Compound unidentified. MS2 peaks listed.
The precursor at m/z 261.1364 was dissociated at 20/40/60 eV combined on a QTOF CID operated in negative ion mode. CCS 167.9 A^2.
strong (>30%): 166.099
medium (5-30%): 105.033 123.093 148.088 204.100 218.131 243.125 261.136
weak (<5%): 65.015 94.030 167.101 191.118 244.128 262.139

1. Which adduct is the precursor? [M-H]-
2. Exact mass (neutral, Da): 262.1430
3. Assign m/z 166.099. C8H12N3O-
4. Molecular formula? C13H18N4O2
5. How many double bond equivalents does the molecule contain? 7
6. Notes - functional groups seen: amide; pyrazole; alkyne
7. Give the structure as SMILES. c1(CC(C)C)cc(C(=O)NC(CC#C)C(N)=O)[nH]n1
